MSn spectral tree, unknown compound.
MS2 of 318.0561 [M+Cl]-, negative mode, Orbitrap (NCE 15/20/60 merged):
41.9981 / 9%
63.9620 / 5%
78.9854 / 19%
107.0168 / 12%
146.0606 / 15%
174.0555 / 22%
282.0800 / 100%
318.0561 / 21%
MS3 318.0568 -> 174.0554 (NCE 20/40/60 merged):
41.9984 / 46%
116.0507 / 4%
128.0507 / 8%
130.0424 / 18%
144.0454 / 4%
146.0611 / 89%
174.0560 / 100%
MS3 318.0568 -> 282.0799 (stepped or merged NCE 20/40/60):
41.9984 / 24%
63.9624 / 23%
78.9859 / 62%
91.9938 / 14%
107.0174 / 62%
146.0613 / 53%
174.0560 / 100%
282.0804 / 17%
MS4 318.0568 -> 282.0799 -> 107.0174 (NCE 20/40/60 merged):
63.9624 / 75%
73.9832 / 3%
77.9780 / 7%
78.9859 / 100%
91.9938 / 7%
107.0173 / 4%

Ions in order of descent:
C13H17ClNO4S- -(C3H9ClO2S)-> C10H8NO2-
C13H17ClNO4S- -(ClH)-> C13H16NO4S- -(C10H9NO2)-> C3H7O2S-
1. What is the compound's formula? C13H17NO4S
2. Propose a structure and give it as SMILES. CC(C(=O)NC1c2ccccc2CC1O)S(C)(=O)=O
